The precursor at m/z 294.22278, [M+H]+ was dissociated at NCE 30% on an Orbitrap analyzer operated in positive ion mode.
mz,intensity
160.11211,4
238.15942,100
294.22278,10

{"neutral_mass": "293.2143", "candidate_formulas": "C18H28FNO (0.0 ppm), C15H29F2NO2 (-3.9 ppm), C21H27N (+3.9 ppm)", "formula": "C21H27N", "fragments": "238.15942 C17H20N+; 160.11211 C11H14N+", "class": "Diphenylmethanes", "smiles": "CC(C)(C)N1CCC(c2ccccc2)(c2ccccc2)CC1", "name": "Budipine"}
